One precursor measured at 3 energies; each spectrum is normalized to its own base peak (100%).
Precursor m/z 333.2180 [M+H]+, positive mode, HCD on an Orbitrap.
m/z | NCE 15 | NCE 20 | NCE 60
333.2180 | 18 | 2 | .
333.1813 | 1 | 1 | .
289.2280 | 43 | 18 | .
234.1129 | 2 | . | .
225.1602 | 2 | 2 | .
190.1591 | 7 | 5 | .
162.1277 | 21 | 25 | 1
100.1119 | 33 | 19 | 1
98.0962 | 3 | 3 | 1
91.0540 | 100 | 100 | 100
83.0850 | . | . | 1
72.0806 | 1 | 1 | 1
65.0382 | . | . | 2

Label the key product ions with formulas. 289.2280 C18H29N2O+, 162.1277 C11H16N+, 100.1119 C6H14N+, 91.0540 C7H7+
Empirical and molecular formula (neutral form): C19H28N2O3
State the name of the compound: benzyl 1-[(cyclohexylamino)carbonyl]-2-methylpropylcarbamate
Which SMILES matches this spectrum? CC(C)C(NC(=O)OCc1ccccc1)C(=O)NC1CCCCC1
